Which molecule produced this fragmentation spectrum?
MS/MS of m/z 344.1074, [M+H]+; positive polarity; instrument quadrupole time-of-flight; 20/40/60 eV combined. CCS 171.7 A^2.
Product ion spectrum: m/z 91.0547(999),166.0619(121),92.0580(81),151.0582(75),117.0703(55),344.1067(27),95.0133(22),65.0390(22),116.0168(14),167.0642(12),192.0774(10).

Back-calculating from [M+H]+, 344.1074 - 1.0073 yields a neutral mass of 343.1001 Da.
Taking C17H17N3O3S from the 77 candidates at 10 ppm (+3.1 ppm error, RDBE 11).
My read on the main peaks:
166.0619 C7H8N3O2+, loss of C10H10OS
151.0582 C9H11S+, loss of C8H7N3O3
91.0547 C7H7+, loss of C10H11N3O3S; benzyl/tropylium
Substructure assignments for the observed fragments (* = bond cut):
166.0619 *NCc1noc(-c2ccco2)n1
151.0582 *C(C)SCc1ccccc1
91.0547 *Cc1ccccc1
The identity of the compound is CC(SCc1ccccc1)C(=O)NCc1noc(-c2ccco2)n1, formula C17H17N3O3S.
